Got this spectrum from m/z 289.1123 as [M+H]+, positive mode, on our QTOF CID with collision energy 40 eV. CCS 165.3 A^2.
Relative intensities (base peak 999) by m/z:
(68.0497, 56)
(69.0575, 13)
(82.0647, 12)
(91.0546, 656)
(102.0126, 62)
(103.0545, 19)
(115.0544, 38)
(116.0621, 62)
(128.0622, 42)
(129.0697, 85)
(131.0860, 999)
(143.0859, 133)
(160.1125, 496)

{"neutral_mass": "288.1045", "precursor_ion": "C14H17N4OS+", "fragments": "160.1125 C11H14N+, 131.0860 C10H11+, 91.0546 C7H7+", "diagnostic_ions": "91.0546 = benzyl/tropylium", "formula": "C14H16N4OS", "rdbe": "9", "groups": "amide, tertiary amine, benzene ring, pyrrolidine", "smiles": "O=C(CN1CCCC1c1ccccc1)Nc1nncs1"}
